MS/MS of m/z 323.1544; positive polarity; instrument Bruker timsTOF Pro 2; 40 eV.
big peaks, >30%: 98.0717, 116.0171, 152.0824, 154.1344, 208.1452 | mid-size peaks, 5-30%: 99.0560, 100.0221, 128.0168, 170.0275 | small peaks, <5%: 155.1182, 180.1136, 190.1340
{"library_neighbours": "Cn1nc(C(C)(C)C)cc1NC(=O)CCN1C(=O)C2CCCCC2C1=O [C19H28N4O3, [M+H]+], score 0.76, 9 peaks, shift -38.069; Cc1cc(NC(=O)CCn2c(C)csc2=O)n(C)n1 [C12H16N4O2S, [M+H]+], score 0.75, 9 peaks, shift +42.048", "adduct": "[M+H]+", "formula": "C15H22N4O2S", "fragments": "208.1452 C11H18N3O+, 154.1344 C8H16N3+, 152.0824 C7H10N3O+", "smiles": "Cc1csc(=O)n1CCC(=O)Nc1cc(C(C)(C)C)nn1C"}
